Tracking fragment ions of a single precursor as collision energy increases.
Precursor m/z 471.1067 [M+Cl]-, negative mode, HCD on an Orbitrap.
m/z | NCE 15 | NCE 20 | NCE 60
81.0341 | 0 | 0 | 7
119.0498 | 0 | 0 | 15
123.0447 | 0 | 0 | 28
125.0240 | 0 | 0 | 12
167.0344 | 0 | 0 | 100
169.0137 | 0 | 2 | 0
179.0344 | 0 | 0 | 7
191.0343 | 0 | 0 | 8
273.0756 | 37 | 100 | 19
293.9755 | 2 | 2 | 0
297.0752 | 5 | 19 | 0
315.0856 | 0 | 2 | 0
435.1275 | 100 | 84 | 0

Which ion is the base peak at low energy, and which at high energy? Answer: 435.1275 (C21H23O10-) and 167.0344 (C8H7O4-), respectively.
{"formula": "C21H24O10", "smiles": "O=C(CCc1ccc(O)cc1)c1c(O)cc(OC2OC(CO)C(O)C(O)C2O)cc1O", "name": "Trilobatin"}
